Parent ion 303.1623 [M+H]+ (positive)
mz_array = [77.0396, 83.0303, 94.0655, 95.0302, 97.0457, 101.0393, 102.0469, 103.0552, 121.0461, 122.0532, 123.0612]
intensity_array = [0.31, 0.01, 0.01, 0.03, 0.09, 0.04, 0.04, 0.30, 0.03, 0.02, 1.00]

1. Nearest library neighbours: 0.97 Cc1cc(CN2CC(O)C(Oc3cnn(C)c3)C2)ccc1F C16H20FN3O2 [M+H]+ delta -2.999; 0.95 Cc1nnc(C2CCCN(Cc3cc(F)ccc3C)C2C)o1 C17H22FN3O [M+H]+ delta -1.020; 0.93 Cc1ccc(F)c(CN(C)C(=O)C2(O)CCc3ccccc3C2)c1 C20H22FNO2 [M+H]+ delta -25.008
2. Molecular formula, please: C16H19FN4O
3. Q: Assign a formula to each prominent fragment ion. 123.0612 C8H8F+; 97.0457 C6H6F+; 95.0302 C6H4F+
4. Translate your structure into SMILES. Cc1cc(CN(C)C(=O)C2CCc3[nH]nnc3C2)ccc1F
5. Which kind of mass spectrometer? Bruker timsTOF Pro 2
6. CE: 60 eV
7. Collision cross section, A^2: 175.6
